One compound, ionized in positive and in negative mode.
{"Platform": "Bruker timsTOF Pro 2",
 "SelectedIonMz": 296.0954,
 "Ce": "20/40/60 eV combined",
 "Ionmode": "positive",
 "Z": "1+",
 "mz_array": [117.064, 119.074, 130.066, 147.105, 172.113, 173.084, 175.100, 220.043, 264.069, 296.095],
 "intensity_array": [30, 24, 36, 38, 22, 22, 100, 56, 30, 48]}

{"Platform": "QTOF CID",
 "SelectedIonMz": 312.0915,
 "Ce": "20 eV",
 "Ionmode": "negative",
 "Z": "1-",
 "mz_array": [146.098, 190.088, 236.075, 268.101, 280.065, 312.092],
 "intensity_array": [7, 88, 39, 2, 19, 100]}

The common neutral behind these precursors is 313.0987 from 296.0954 as [M+H-H2O]+; 313.0988 from 312.0915 as [M-H]-.
formula: C14H19NO5S
fragments: from the [M+H-H2O]+ precursor, 264.069 C13H14NO3S+, 220.043 C11H10NO2S+, 175.100 C11H13NO+, 147.105 C10H13N+, 130.066 C9H8N+
smiles: COCCS(=O)(=O)Nc1cc2c(cc1C(=O)O)CCCC2
